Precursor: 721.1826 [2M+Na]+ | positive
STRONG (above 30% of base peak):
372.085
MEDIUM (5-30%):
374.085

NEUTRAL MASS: 349.0959
FORMULA: C15H18F3NO3S
INSTRUMENT: Bruker timsTOF Pro 2
COLLISION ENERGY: 20 eV
CCS: 247.8
